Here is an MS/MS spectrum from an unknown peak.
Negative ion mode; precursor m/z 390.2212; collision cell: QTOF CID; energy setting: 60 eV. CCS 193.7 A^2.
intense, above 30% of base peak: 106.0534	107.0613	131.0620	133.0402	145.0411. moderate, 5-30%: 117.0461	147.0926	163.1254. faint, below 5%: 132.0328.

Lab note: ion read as [M-H]-, so M = 390.2212 + 1.0073 = 391.2285 Da.
Mass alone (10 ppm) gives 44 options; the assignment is C21H33N3O2S, error -2.2 ppm, RDBE 7.
Product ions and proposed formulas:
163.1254 C10H15N2-, loss of C11H17NO2S
147.0926 C9H11N2-, loss of C12H21NO2S
145.0411 C8H5N2O-, loss of C13H27NOS
133.0402 C7H5N2O-, loss of C14H27NOS
131.0620 C8H7N2-, loss of C13H25NO2S
117.0461 C7H5N2-, loss of C14H27NO2S
107.0613 C6H7N2-, loss of C15H25NO2S
106.0534 C6H6N2-, loss of C15H26NO2S
Each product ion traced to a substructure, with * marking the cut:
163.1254 *Nc1ccccc1NC(C)(C)C
145.0411 *CC(=O)Nc1ccccc1N*
133.0402 *Nc1ccccc1NC(*)=O
107.0613 *Nc1ccccc1N*
ID: CN(C(=O)CSCC(=O)Nc1ccccc1NC(C)(C)C)C1CCCCC1  FORMULA: C21H33N3O2S
